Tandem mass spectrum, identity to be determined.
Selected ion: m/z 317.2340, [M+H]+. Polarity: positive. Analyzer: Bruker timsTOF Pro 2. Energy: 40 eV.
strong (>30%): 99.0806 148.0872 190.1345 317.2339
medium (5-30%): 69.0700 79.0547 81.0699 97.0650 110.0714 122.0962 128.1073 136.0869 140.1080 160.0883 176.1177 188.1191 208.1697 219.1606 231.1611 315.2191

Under [M+H]+, neutral M equals 317.2340 - 1.0073 = 316.2267 Da.
At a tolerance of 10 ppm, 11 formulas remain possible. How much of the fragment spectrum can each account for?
C18H28N4O +1.3 ppm, 100%
C15H29FN4O2 -2.3 ppm, 45%
C16H33N2O2P -3.9 ppm, 77%
C17H33ClN2O -4.5 ppm, 68%
C17H32O5 +5.5 ppm, 38%
Taking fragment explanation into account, C18H28N4O ranks highest (+1.3 ppm; RDBE 7).
The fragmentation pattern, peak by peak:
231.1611 C13H19N4+, loss of C5H10O
219.1606 C12H19N4+, loss of C6H10O
190.1345 C11H16N3+, loss of C7H13NO
148.0872 C8H10N3+, loss of C10H19NO
136.0869 C7H10N3+, loss of C11H19NO
110.0714 C5H8N3+, loss of C13H21NO
99.0806 C6H11O+, loss of C12H18N4
97.0650 C6H9O+, loss of C12H20N4
69.0700 C5H9+, loss of C13H20N4O
Which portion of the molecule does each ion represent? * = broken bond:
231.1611 *CN1CC(c2nc(C3CC3)n[nH]2)C(C2CC2)C1
219.1606 *N1CC(c2nc(C3CC3)n[nH]2)C(C2CC2)C1
136.0869 *CC(*)c1nc(C2CC2)n[nH]1
110.0714 *c1nc(C2CC2)n[nH]1
Result: 3-cyclopropyl-5-[(3R,4R)-4-cyclopropyl-1-[(oxan-4-yl)methyl]pyrrolidin-3-yl]-1H-1,2,4-triazole | C18H28N4O | C1CC(CN2CC(c3nc(C4CC4)n[nH]3)C(C3CC3)C2)CCO1
